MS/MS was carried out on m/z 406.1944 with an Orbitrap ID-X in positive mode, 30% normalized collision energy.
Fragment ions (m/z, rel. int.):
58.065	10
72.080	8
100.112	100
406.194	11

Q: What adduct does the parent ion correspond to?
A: [M+H]+
Q: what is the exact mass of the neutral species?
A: 405.1859
Q: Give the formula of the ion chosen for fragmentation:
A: C26H29ClNO+
Q: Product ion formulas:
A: 100.112 C6H14N+, 72.080 C4H10N+, 58.065 C3H8N+
Q: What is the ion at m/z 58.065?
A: C3H8N+
Q: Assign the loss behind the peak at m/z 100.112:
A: C20H15ClO
Q: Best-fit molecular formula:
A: C26H28ClNO
Q: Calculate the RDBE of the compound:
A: 13
Q: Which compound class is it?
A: Stilbenes
Q: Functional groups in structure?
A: tertiary amine, benzene ring
Q: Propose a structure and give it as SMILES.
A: CCN(CC)CCOc1ccc(C(=C(Cl)c2ccccc2)c2ccccc2)cc1
Q: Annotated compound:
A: Enclomiphene
